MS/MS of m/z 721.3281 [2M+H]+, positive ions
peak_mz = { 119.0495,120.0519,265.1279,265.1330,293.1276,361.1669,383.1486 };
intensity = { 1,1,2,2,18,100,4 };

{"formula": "C21H20N4O2", "fragments": "361.1669 C21H21N4O2+, 293.1276 C18H17N2O2+", "smiles": "CN1CCc2ccc(NC(=O)c3ccc(Cn4ccnc4)cc3)cc2C1=O", "instrument": "Bruker timsTOF Pro 2", "collision_energy": "stepped 20/40/60 eV", "ccs": "207.1"}
